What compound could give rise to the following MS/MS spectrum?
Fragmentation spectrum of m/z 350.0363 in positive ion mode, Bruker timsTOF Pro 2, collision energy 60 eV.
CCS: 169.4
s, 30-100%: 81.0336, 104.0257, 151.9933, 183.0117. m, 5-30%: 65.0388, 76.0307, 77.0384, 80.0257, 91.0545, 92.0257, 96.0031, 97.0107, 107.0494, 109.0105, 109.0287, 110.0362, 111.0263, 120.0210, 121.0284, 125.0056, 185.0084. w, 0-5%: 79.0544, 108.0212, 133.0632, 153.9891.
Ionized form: [M+H]+. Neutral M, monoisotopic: 349.0288. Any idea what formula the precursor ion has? C15H13ClN3O3S+. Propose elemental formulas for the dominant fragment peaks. 183.0117 C8H7O3S+, 97.0107 C5H5S+, 76.0307 C6H4+. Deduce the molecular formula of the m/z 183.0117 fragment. C8H7O3S+. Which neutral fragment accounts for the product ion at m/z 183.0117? C7H6ClN3. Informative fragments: 77.0384 = phenyl. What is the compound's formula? C15H12ClN3O3S. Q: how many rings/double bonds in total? 11. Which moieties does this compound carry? amide, benzene ring, imidazole, aryl chloride. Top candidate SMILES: CS(=O)(=O)c1ccccc1C(=O)Nc1nc2c(Cl)cccc2[nH]1. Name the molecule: N-(4-chloro-1H-1,3-benzodiazol-2-yl)-2-methanesulfonylbenzamide.
